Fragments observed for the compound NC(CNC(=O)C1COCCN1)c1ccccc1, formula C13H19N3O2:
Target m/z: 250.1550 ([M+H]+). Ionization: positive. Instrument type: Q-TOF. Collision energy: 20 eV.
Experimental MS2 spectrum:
strong (>30%): 86.0610 [C4H8NO+] 120.0816 [C8H10N+] 148.0766 [C9H10NO+] 232.1454 [C13H18N3O+] 233.1303 [C13H17N2O2+]
medium (5-30%): 147.0926 [C9H11N2+] 250.1560 [C13H20N3O2+]
weak (<5%): 103.0554 [C8H7+]
CCS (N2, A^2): 158.9
